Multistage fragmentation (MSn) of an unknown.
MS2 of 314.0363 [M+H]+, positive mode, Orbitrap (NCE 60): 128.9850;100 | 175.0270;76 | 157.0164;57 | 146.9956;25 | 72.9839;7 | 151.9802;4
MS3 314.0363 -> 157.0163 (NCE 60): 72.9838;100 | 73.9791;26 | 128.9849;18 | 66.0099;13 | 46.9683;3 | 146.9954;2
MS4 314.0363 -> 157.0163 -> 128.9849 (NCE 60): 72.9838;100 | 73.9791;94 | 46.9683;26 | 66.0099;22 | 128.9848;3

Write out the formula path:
C12H13ClN3O3S+ -(C6H7NO2S)-> C6H6ClN2O+ -(C2H4)-> C4H2ClN2O+
1. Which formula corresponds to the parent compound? C12H12ClN3O3S
2. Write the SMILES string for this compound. CCn1cc(Cl)c(C(=O)Nc2ccsc2C(=O)OC)n1
